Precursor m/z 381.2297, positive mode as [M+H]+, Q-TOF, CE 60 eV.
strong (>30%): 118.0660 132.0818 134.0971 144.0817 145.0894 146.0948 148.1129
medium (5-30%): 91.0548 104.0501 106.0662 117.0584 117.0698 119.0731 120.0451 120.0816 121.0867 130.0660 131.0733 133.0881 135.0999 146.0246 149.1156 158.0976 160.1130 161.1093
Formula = C22H28N4O2
Smiles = CC1CN(C)c2ccccc2CN1CC(=O)Nc1cccc(C(=O)N(C)C)c1
